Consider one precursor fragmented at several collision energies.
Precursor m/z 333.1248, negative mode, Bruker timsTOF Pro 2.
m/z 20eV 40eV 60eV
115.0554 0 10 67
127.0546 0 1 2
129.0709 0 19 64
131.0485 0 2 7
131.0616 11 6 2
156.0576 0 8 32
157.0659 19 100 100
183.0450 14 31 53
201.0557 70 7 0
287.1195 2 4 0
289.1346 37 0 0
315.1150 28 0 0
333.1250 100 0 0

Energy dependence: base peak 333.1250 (C20H17N2O3-) at low CE -> 157.0659 (C11H9O-) at high CE.
Question: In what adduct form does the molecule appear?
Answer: [M-H]-
Question: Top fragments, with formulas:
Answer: 315.1150 C20H15N2O2-; 289.1346 C19H17N2O-; 201.0557 C12H9O3-; 183.0450 C12H7O2-; 157.0659 C11H9O-; 156.0576 C11H8O-; 131.0616 C8H7N2-; 129.0709 C10H9-
Question: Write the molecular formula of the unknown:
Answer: C20H18N2O3
Question: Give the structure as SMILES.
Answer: N#CCc1ccc(NC(=O)CC2(C(=O)O)Cc3ccccc3C2)cc1
Question: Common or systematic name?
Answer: 2-({[4-(cyanomethyl)phenyl]carbamoyl}methyl)-2,3-dihydro-1H-indene-2-carboxylic acid
